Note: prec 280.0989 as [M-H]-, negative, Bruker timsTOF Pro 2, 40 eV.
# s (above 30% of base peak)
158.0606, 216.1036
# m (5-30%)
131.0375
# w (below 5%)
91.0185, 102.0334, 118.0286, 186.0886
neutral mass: 281.1063
precursor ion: C14H15FNO4-
fragments: 158.0606 C10H8NO-; 131.0375 C8H5NO-; 91.0185 C6H3O-
formula: C14H16FNO4
rdbe: 7
smiles: O=C(CC1CCOCC1)Nc1ccc(C(=O)O)cc1F
